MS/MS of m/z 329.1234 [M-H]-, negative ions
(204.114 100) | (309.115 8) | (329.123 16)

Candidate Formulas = C14H17F3N4O2 (+1.0 ppm), C17H19FN4S (-2.3 ppm), C12H28ClN2O2PS (+2.8 ppm), C13H21F3O6 (+5.0 ppm), C12H19FN6O2S (+9.9 ppm); 59 CHNOPSFCl formulas within 10 ppm
Formula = C14H17F3N4O2
Fragments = 309.115 C14H15F2N4O2-; 204.114 C11H14N3O-
Smiles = CN1CCN(CC(=O)NC(=O)NCC(F)(F)F)c2ccccc21
Instrument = Bruker timsTOF Pro 2
Collision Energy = stepped 20/40 eV
Ccs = 176.8
